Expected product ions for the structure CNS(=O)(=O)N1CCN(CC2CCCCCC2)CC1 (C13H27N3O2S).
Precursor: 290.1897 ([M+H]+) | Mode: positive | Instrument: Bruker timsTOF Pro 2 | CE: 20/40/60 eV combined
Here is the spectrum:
#m/z | relative abundance
69.070 | 7
72.081 | 2
87.092 | 11
98.084 | 2
99.092 | 8
111.117 | 3
149.039 | 2
195.186 | 4
197.202 | 100
259.148 | 18
290.190 | 17
Collision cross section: 168.0
